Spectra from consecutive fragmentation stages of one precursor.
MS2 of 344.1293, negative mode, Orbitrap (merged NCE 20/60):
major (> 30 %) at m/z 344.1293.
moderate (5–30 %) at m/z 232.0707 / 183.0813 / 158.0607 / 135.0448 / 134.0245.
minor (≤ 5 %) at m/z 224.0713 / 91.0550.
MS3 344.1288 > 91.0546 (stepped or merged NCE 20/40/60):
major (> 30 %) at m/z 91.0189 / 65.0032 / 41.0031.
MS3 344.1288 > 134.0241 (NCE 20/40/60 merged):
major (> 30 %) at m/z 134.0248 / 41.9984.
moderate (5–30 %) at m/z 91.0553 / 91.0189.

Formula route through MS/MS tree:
C22H18NO3- -(C15H11NO3)-> C7H7-
C22H18NO3- -(C15H14O)-> C7H4NO2-
ADDUCT	[M-H]-
FORMULA	C22H19NO3
SMILES	Cc1cccc(C(=O)Nc2cccc(OC(=O)c3cccc(C)c3)c2)c1
